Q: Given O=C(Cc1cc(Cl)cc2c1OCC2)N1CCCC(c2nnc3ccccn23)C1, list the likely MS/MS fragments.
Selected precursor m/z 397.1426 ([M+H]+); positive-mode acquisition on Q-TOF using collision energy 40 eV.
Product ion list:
strong [over 30%]: 203.1299 174.1034
medium [5 to 30%]: 167.0268 397.1444 379.1328 146.0724 186.1033
Collision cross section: 179.2
